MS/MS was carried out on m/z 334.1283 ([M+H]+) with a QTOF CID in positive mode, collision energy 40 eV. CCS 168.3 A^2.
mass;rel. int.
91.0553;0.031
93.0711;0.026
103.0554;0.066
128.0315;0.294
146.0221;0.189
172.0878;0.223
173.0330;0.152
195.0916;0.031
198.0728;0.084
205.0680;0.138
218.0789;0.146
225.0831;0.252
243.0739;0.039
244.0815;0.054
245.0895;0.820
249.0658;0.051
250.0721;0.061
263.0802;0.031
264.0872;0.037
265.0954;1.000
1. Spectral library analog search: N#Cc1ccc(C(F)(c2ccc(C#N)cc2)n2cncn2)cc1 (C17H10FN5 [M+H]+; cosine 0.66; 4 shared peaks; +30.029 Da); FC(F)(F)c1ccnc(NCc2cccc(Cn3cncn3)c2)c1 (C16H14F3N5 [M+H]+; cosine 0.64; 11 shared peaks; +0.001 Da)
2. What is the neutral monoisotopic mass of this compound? 333.1201
3. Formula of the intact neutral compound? C16H14F3N5
4. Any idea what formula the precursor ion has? C16H15F3N5+
5. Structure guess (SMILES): FC(F)(F)c1cccnc1NCc1cccc(Cn2cncn2)c1
